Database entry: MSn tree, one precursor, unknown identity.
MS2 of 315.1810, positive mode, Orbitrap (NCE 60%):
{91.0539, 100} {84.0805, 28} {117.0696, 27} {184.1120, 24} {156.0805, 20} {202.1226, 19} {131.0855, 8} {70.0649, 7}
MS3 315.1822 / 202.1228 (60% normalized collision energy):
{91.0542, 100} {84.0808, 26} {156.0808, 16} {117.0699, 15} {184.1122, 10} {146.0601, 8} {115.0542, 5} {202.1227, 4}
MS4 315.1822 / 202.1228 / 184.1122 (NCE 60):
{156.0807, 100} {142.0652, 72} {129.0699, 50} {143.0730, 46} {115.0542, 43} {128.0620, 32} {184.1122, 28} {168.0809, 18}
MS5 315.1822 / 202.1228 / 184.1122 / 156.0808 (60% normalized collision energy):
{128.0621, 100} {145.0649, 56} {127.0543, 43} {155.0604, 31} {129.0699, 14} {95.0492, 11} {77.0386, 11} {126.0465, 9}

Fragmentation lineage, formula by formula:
C17H23N4O2+, minus C4H7N3O gives C13H16NO+, minus H2O gives C13H14N+, minus C2H4 gives C11H10N+
Adduct	[M+H]+
Formula	C17H22N4O2
Smiles	Cc1noc(CNC(=O)N2CCCCC2Cc2ccccc2)n1
